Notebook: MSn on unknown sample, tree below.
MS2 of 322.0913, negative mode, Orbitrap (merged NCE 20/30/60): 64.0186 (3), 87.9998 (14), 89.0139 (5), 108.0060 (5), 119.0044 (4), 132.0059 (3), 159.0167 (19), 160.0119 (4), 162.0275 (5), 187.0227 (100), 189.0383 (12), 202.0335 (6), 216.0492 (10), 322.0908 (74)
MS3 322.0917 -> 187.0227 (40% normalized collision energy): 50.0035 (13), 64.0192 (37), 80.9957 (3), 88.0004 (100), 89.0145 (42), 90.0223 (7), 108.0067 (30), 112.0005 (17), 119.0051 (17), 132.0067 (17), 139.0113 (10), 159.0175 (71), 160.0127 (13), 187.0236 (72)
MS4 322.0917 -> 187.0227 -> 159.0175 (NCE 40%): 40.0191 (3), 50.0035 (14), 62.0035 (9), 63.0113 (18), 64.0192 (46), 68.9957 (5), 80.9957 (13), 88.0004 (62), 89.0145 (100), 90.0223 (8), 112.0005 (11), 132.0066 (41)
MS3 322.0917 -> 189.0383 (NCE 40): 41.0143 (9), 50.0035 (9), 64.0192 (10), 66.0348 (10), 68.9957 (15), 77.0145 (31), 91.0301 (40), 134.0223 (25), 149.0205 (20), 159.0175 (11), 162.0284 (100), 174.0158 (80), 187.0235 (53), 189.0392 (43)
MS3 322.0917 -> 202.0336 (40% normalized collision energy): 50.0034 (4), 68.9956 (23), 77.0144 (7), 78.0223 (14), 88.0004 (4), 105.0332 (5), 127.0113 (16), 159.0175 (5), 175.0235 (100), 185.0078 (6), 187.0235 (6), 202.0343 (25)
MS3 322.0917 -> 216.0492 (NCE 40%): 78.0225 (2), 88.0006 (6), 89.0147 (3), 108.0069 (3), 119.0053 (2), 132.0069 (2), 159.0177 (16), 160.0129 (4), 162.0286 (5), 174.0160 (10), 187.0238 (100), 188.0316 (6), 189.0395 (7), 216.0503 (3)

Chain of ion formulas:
C14H11F3N5O- -(C8H9NO)-> C6H2F3N4- -(N2)-> C6H2F3N2-
C14H11F3N5O- -(C8H7NO)-> C6H4F3N4-
C14H11F3N5O- -(C8H8O)-> C6H3F3N5-
C14H11F3N5O- -(C7H6O)-> C7H5F3N5-
Adduct: [M-H]-
Formula: C14H12F3N5O
Smiles: OC(CNc1ccc2nnc(C(F)(F)F)n2n1)c1ccccc1
Name: 1-phenyl-2-{[3-(trifluoromethyl)-[1,2,4]triazolo[4,3-b]pyridazin-6-yl]amino}ethan-1-ol
